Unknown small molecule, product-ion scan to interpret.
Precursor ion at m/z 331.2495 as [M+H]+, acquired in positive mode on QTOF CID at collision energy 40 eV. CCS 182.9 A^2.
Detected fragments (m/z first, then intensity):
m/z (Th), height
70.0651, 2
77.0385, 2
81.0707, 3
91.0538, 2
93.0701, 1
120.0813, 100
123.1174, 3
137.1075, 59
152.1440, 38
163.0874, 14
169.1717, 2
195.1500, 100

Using [M+H]+, the arithmetic 331.2495 - 1.0073 gives 330.2422 Da for M.
Mass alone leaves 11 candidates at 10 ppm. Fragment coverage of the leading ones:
C19H30N4O +0.8 ppm, 98%
C16H31FN4O2 -2.7 ppm, 62%
C12H27FN10 +5.5 ppm, 63%
m/z 163.0874 is explained by C19H30N4O as C9H11N2O+; no subformula of C12H27FN10 matches it.
Top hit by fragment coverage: C19H30N4O [+0.8 ppm, RDBE 7]
Product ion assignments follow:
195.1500 C11H19N2O+, loss of C8H12N2
163.0874 C9H11N2O+, loss of C10H20N2
152.1440 C10H18N+, loss of C9H13N3O
137.1075 C8H13N2+, loss of C11H18N2O
123.1174 C9H15+, loss of C10H16N4O
120.0813 C8H10N+, loss of C11H21N3O
Spectrum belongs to 1-{3-azaspiro[5.5]undecan-7-yl}-3-[(5,6-dimethylpyridin-2-yl)methyl]urea (C19H30N4O); structure given as Cc1ccc(CNC(=O)NC2CCCCC23CCNCC3)nc1C.
